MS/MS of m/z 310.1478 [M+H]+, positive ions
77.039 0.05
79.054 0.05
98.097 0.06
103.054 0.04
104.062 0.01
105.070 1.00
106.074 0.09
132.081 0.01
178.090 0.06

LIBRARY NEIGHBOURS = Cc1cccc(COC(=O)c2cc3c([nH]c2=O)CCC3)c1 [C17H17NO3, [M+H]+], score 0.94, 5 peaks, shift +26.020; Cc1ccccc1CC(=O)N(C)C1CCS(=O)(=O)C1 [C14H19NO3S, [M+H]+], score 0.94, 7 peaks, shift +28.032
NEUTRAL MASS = 309.1399
FORMULA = C16H23NO3S
FRAGMENTS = 178.090 C7H16NO2S+; 105.070 C8H9+; 103.054 C8H7+; 98.097 C6H12N+; 79.054 C6H7+; 77.039 C6H5+
SMILES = CCCN(C(=O)Cc1ccccc1C)C1CCS(=O)(=O)C1
INSTRUMENT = Bruker timsTOF Pro 2
COLLISION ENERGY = 40 eV
CCS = 171.1
